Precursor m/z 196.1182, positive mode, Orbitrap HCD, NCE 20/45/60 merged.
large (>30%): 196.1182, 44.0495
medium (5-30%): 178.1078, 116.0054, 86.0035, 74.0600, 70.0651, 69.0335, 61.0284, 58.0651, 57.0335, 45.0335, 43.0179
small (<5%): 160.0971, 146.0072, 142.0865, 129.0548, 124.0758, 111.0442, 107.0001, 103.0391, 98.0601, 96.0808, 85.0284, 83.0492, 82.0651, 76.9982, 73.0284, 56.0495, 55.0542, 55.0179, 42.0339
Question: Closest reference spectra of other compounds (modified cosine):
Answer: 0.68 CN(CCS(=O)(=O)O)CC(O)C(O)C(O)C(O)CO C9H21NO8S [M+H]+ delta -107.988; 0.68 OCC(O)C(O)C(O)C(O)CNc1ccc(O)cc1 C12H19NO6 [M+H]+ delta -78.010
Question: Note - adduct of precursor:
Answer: [M+H]+
Question: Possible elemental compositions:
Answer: C7H17NO5 (+1.3 ppm)
Question: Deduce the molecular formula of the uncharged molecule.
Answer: C7H17NO5
Question: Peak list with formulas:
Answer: 178.1078 C7H16NO4+; 58.0651 C3H8N+; 44.0495 C2H6N+
Question: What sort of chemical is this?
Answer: Organooxygen compounds / Carbohydrates and carbohydrate conjugates
Question: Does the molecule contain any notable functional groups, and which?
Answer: alcohol; secondary amine
Question: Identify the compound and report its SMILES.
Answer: CNCC(O)C(O)C(O)C(O)CO
Question: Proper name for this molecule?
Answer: meglumine
